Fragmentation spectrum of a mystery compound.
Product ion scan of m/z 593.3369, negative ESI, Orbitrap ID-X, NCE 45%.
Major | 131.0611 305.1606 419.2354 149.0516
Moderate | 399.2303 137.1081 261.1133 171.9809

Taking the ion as [M-H]-, the neutral mass is 593.3369 + 1.0073 = 594.3442 Da.
Elemental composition C31H43FN8O3 (-0.1 ppm, RDBE 14), picked from 150 formulas within 5 ppm.
Fragment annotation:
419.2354 C24H28FN6-, loss of C7H14N2O3
399.2303 C24H27N6-, loss of C7H15FN2O3
261.1133 C16H13N4-, loss of C15H29FN4O3
137.1081 C8H13N2-, loss of C23H29FN6O3
131.0611 C8H7N2-, loss of C23H35FN6O3
The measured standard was AP-III-a4 (C31H43FN8O3), SMILES c1cc(CC(=O)NCCOCCOCCN)ccc1Nc1nc(NCc2ccc(F)cc2)nc(NCC2CCCCC2)n1.
